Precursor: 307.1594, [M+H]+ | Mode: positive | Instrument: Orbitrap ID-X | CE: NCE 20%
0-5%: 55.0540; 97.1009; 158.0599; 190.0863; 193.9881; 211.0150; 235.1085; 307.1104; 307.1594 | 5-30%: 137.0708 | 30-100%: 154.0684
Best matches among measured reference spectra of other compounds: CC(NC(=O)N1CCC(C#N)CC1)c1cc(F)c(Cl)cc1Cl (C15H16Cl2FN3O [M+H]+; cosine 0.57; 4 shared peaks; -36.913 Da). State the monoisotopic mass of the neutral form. 306.1514. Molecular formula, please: C15H22N4OS. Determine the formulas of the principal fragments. 154.0684 C8H12NS+, 137.0708 C7H9N2O+. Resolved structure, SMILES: Cc1nc(C(C)(C)NC(=O)c2c(C)nn(C)c2C)sc1C. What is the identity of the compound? N-[2-(4,5-dimethyl-1,3-thiazol-2-yl)propan-2-yl]-1,3,5-trimethyl-1H-pyrazole-4-carboxamide.
